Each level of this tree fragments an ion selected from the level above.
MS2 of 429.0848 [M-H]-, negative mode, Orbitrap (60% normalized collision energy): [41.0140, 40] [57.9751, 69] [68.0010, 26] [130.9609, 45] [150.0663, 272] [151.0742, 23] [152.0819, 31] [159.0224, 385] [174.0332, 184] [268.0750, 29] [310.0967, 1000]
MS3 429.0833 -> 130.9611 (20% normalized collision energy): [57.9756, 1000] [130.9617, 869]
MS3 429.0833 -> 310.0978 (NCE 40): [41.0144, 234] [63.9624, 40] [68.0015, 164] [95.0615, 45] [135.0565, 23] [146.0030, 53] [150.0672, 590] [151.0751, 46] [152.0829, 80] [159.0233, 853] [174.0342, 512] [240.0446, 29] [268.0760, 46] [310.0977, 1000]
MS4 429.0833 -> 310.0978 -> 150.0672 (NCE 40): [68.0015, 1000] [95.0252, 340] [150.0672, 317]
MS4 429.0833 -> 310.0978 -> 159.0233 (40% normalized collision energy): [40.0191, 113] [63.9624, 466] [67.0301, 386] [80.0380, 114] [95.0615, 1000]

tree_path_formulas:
C15H21N6O3S3- -(C13H20N3O3S)-> C2HN3S2-
1. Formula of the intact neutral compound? C15H22N6O3S3
2. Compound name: 1-[(1-ETHYL-1H-IMIDAZOL-4-YL)SULFONYL]-N-[5-(ETHYLSULFANYL)-1,3,4-THIADIAZOL-2-YL]PIPERIDINE-4-CARBOXAMIDE
3. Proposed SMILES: CCSc1nnc(NC(=O)C2CCN(S(=O)(=O)c3cn(CC)cn3)CC2)s1
